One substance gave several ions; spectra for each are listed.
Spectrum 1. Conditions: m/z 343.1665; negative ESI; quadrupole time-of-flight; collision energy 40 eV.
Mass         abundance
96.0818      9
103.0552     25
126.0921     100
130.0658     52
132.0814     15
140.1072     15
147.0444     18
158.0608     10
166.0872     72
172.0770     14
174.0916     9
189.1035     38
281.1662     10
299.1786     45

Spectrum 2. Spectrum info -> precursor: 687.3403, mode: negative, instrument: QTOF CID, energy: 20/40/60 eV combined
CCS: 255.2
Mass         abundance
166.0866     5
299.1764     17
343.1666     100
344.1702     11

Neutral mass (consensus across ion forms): 344.1738 from 343.1665 as [M-H]-; 344.1738 from 687.3403 as [2M-H]-
Which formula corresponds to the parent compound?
C19H24N2O4
Determine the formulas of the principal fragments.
from the [2M-H]- precursor, 343.1666 C19H23N2O4-, 299.1764 C18H23N2O2-, 166.0866 C9H12NO2-
2D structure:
C(C(=O)N1CCc2cccc(C(=O)O)c2C1)N1CCCCCCC1=O
